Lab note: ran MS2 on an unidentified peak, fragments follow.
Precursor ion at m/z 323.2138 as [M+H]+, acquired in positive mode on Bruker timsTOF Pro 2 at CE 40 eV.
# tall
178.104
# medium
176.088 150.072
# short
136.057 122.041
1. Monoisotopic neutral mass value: 322.2057
2. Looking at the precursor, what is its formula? C18H28FN2O2+
3. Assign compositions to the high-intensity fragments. 178.104 C11H13FN+, 176.088 C11H11FN+, 150.072 C9H9FN+, 122.041 C7H5FN+
4. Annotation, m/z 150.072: C9H9FN+
5. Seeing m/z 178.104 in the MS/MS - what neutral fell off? C7H15NO2
6. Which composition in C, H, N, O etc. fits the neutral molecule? C18H27FN2O2
7. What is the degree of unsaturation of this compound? 6
8. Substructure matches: alcohol; secondary amine; aniline nitrogen; benzene ring; piperidine; aryl fluoride
9. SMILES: OC(CNC1CCCN(c2cccc(F)c2)C1)CC1(O)CCC1
